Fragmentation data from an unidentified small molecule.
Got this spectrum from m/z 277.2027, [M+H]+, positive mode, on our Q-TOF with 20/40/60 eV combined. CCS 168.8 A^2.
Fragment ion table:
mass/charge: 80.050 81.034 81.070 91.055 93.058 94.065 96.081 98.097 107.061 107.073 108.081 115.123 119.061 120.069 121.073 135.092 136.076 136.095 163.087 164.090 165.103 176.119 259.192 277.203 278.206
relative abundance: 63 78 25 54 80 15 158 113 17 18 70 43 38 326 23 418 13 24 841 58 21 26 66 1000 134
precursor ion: C15H25N4O+
fragments: 163.087 C9H11N2O+; 135.092 C8H11N2+; 120.069 C7H8N2+
formula: C15H24N4O
smiles: CCc1ncnc(CC)c1C(=O)NCC1CCN(C)C1
